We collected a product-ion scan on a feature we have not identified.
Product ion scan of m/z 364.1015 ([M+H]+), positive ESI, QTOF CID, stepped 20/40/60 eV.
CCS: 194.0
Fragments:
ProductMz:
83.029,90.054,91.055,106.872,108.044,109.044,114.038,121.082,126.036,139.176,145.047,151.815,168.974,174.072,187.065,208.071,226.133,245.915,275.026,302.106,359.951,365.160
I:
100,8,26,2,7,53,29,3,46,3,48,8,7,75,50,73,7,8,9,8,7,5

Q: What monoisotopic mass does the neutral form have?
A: 363.0941
Q: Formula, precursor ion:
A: C18H19FNO4S+
Q: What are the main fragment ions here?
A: 126.036 C6H8NS+; 114.038 C5H8NS+; 109.044 C7H6F+
Q: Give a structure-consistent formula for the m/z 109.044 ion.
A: C7H6F+
Q: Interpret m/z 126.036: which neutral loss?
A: C12H11FO4
Q: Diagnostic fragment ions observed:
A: 109.044 = fluorobenzyl
Q: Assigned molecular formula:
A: C18H18FNO4S
Q: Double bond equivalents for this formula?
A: 10
Q: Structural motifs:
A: sulfonamide; benzene ring; pyrrolidine; aryl fluoride
Q: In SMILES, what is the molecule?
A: O=S(=O)(Cc1ccccc1F)N1CCCC1c1ccc2c(c1)OCO2
